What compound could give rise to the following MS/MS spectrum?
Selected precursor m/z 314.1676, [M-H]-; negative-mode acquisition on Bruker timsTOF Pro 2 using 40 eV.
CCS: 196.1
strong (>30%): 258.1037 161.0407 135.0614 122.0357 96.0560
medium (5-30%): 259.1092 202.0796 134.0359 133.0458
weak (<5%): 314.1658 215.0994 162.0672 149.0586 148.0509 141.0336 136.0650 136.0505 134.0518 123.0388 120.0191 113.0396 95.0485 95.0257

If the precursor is [M-H]-, then M = 314.1676 + 1.0073 = 315.1749 Da.
The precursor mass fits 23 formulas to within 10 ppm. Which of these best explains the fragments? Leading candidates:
C18H22FN3O +0.6 ppm, 62%
C8H20F3N9O +1.9 ppm, 53%
C15H23F2N3O2 -3.0 ppm, 54%
C11H19F2N9 +5.5 ppm, 44%
Top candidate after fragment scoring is C18H22FN3O at +0.6 ppm with RDBE 9.
Interpreting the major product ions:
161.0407 C10H6FO-, loss of C8H15N3
135.0614 C9H8F-, loss of C9H13N3O
134.0359 C6H4N3O-, loss of C12H17F
133.0458 C9H6F-, loss of C9H15N3O
122.0357 C5H4N3O-, loss of C13H17F
96.0560 C4H6N3-, loss of C14H15FO
Substructure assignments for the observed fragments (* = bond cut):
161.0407 *C(=O)C1CC1c1ccc(F)cc1
135.0614 *C1CC1c1ccc(F)cc1
133.0458 *C1CC1c1ccc(F)cc1
122.0357 *C(=O)Nc1cc(C)nn1*
Conclusion: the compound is c1(C2CC2C(=O)Nc2cc(C)nn2C(C)(C)C)ccc(F)cc1, formula C18H22FN3O.
